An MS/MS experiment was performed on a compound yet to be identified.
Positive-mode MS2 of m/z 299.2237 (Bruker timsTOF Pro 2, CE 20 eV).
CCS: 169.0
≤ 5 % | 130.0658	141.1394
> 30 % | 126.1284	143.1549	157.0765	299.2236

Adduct [M+H]+ -> M = 299.2237 - 1.0073 = 298.2164 Da
For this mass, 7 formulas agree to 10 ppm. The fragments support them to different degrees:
C18H26N4 +2.3 ppm, 100%
C8H24F2N10 +3.6 ppm, 99%
C17H31ClN2 -3.9 ppm, 63%
Tie-break: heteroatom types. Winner C18H26N4 (+2.3 ppm, RDBE 8); runner-up C8H24F2N10 needs more element kinds.
Key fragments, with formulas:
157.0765 C10H9N2+, loss of C8H18N2
143.1549 C8H19N2+, loss of C10H8N2
126.1284 C8H16N+, loss of C10H11N3
Q: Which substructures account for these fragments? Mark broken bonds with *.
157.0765 *Cc1c[nH]nc1-c1ccccc1
143.1549 *NC1CCN(CCC)CC1
126.1284 *C1CCN(CCC)CC1
In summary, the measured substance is CCCN1CCC(NCc2c[nH]nc2-c2ccccc2)CC1, of composition C18H26N4.
